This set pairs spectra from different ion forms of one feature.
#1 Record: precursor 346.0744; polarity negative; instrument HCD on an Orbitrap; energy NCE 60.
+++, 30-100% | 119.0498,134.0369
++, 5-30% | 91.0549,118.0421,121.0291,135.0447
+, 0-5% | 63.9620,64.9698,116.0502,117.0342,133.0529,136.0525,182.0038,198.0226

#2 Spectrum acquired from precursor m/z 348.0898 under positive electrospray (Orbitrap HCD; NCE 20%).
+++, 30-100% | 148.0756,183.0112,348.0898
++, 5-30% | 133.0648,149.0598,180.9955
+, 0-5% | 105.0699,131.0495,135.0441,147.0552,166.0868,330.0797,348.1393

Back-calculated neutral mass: 347.0817 from 346.0744 as [M-H]-, 347.0825 from 348.0898 as [M+H]+.
Which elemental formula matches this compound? C17H17NO5S. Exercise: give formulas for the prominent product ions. from the [M-H]- precursor, 135.0447 C8H7O2-, 134.0369 C8H6O2-, 121.0291 C7H5O2-, 119.0498 C8H7O-, 118.0421 C8H6O-. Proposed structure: O=C(O)c1cccc(CCNS(=O)(=O)c2ccc3c(c2)CCO3)c1.
